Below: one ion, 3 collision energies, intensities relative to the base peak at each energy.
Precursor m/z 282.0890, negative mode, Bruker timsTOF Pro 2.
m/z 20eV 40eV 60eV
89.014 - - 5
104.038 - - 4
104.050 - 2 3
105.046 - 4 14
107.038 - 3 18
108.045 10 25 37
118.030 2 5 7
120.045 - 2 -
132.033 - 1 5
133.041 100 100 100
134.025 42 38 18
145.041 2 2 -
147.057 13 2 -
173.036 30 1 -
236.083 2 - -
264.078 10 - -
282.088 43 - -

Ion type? [M-H]-
Formula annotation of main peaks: 264.078 C15H10N3O2-; 173.036 C9H5N2O2-; 147.057 C8H7N2O-; 134.025 C7H4NO2-; 133.041 C7H5N2O-; 108.045 C6H6NO-; 107.038 C6H5NO-; 105.046 C6H5N2-
Write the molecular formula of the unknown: C15H13N3O3
Q: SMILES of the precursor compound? Cc1ccn(CC(=O)Nc2ccccc2O)c(=O)c1C#N
